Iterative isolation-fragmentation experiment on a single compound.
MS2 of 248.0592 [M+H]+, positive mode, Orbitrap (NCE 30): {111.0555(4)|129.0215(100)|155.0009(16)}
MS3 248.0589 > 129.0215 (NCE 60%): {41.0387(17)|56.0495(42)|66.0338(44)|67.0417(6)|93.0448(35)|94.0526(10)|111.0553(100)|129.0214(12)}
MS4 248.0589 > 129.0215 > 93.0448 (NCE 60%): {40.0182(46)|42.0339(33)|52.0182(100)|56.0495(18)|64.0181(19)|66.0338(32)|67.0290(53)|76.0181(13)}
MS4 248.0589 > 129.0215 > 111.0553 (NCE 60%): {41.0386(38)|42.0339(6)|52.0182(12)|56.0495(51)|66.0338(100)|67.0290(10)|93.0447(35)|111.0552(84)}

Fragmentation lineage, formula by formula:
C12H11ClN3O+ -(C7H5NO)-> C5H6ClN2+ -(ClH)-> C5H5N2+
Formula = C12H10ClN3O
Class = Halopyridines
Name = Forchlorfenuron
Smiles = O=C(Nc1ccccc1)Nc1ccnc(Cl)c1
